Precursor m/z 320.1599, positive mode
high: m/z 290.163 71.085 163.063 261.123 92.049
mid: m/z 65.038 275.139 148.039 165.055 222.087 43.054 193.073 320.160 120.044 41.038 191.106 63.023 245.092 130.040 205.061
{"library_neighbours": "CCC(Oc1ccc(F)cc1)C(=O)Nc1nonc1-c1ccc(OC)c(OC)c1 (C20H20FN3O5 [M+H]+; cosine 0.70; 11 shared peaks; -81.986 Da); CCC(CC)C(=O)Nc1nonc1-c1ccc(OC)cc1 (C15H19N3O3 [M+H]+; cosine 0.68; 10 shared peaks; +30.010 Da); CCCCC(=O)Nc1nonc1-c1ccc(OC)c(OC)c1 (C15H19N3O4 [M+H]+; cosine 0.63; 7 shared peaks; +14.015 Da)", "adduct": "[M+H]+", "candidate_formulas": "C12H25F3NO3P (+0.7 ppm), C16H21N3O4 (-1.8 ppm), C8H23ClFN7O3 (-2.7 ppm), C11H24F3N3O2S (-4.7 ppm); 16 CHNOPSFCl formulas within 5 ppm", "formula": "C16H21N3O4", "rdbe": "8", "smiles": "c1cc(-c2nonc2NC(=O)C(CC)CC)cc(OC)c1OC", "instrument": "Orbitrap ID-X, MSn scans merged into one pseudo-MS2", "collision_energy": "stepped or merged NCE 20/30/40/60"}
